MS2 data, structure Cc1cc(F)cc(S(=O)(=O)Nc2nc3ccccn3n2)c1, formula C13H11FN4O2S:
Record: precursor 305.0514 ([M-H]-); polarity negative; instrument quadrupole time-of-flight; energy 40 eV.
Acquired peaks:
89.0391 66 C7H5-
109.0461 999 C7H6F-
118.0410 193 C6H4N3-
125.0407 141
132.0452 68
133.0520 480 C6H5N4-
173.0083 802 C7H6FO2S-
305.0511 111 C13H10FN4O2S-
Collision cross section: 168.3
